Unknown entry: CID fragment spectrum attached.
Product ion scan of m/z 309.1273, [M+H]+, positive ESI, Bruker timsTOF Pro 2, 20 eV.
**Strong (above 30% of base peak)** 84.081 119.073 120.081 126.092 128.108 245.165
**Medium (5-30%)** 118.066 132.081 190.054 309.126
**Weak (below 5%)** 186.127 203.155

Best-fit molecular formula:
C15H20N2O3S
Assigned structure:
CC(=O)N1CCCC(S(=O)(=O)N2CCc3ccccc32)C1
